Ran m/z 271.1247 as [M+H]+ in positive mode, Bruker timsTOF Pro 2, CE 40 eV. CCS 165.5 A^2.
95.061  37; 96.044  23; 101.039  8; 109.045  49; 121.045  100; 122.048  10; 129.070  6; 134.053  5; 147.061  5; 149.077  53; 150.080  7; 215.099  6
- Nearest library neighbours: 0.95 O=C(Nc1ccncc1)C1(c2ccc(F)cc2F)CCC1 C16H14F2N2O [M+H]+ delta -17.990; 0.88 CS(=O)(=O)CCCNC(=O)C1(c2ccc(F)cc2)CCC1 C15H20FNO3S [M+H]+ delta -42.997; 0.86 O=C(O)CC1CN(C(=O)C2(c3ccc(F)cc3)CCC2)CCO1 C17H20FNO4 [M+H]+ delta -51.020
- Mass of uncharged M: 270.1168
- Suggest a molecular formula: C16H15FN2O
- Major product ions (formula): 215.099 C13H12FN2+; 149.077 C10H10F+; 129.070 C10H9+; 121.045 C8H6F+; 109.045 C7H6F+; 101.039 C8H5+; 96.044 C5H6NO+; 95.061 C5H7N2+
- Indicative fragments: 109.045 = fluorobenzyl
- Structure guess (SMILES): O=C(Nc1ccncc1)C1(c2ccc(F)cc2)CCC1
- Compound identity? 1-(4-fluorophenyl)-N-(pyridin-4-yl)cyclobutane-1-carboxamide
